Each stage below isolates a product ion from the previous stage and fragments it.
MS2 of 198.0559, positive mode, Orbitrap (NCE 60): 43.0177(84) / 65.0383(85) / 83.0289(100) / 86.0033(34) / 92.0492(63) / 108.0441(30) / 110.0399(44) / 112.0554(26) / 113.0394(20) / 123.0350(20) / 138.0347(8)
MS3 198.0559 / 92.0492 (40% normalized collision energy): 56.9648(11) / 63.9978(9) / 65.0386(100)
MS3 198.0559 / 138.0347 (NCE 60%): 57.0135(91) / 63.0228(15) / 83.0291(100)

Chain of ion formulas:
C9H9FNO3+, minus C3H3FO3 gives C6H6N+
C9H9FNO3+, minus C2H4O2 gives C7H5FNO+
Adduct	[M+H]+
Formula	C9H8FNO3
Smiles	CC(=O)Nc1ccc(F)c(C(=O)O)c1
Name	5-acetamido-2-fluorobenzoic acid
